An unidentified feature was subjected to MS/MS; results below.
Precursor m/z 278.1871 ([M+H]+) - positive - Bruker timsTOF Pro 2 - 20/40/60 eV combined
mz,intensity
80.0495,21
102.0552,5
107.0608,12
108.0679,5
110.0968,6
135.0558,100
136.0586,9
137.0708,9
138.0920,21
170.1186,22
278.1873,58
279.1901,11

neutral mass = 277.1790
precursor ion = C15H24N3O2+
fragments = 170.1186 C9H16NO2+, 135.0558 C7H7N2O+, 80.0495 C5H6N+
formula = C15H23N3O2
rdbe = 6
groups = amide, methoxy, aniline nitrogen, pyridine
smiles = CNc1ccc(C(=O)N2CCCCC(COC)C2)cn1
name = 5-[3-(methoxymethyl)azepane-1-carbonyl]-N-methylpyridin-2-amine
